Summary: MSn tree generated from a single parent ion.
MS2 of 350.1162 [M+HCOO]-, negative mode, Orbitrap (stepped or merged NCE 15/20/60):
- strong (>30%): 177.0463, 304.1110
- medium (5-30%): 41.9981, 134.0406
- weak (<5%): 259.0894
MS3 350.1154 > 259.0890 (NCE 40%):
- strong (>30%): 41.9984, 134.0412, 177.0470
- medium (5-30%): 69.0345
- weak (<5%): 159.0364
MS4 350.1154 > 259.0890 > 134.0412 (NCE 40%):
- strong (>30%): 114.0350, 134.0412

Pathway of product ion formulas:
C16H17FN3O5- -(C2H5NO3)-> C14H12FN2O2- -(C6H7NO2)-> C8H5FN-
{"formula": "C15H16FN3O3", "smiles": "NC(=O)C1(O)CCN(C(=O)c2cc3c(F)cccc3[nH]2)CC1"}
